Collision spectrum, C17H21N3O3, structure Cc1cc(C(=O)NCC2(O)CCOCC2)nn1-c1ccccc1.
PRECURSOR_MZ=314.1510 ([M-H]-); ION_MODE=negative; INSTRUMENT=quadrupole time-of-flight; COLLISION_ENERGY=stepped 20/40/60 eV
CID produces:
[81.046,16] = C4H5N2- / [116.051,100] / [125.036,40]
[156.066,17] = C7H10NO3- / [157.077,6] = C10H9N2- / [314.151,25] = C17H20N3O3-
Collision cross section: 179.3
